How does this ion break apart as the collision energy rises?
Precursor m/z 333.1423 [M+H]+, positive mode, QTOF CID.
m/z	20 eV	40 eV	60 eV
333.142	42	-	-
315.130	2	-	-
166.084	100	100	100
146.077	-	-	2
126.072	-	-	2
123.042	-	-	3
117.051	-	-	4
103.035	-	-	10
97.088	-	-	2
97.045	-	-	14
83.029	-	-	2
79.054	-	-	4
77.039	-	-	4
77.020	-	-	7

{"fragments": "166.084 C7H11F3N+, 103.035 C5H5F2+, 97.045 C6H6F+", "formula": "C15H19F3N2O3", "smiles": "COc1ccc(O)c(NC(=O)CN2CCC(C(F)(F)F)CC2)c1"}
